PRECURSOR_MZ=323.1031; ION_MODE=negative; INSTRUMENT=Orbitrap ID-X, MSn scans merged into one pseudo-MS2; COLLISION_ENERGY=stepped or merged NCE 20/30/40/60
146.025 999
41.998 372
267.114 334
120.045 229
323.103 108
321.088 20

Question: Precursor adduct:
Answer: [M-H]-
Question: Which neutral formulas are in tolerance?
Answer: C10H17F5N2O4 (-1.5 ppm), C18H16N2O4 (-1.9 ppm), C10H18ClFN6O3 (-2.8 ppm), C18H22ClFS (-3.4 ppm); 32 CHNOPSFCl formulas within 5 ppm
Question: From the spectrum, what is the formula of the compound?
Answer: C18H16N2O4
Question: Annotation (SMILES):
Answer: O=C1c2ccccc2C(O)N1CCN1C(=O)c2ccccc2C1O
Question: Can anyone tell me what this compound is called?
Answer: 2,2'-ethane-1,2-diylbis(3-hydroxy-2,3-dihydro-1H-isoindol-1-one)
